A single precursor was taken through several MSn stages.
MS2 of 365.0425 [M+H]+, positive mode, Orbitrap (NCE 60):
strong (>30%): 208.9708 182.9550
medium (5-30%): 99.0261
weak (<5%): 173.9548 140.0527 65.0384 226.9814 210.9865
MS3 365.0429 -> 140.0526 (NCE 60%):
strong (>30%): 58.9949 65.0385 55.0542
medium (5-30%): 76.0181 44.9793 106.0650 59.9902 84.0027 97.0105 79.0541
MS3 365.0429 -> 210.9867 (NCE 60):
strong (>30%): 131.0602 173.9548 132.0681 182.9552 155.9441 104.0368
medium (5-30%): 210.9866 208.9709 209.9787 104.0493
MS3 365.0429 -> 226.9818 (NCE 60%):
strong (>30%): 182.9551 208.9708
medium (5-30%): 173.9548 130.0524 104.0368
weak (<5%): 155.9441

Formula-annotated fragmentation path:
C15H18BrN4S+ -(C8H8BrN3)-> C7H10NS+
C15H18BrN4S+ -(C7H10N2S)-> C8H8BrN2+
Which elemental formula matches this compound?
C15H17BrN4S
What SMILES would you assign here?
Cc1nc(C)c(CCNCc2cn3ccc(Br)cc3n2)s1
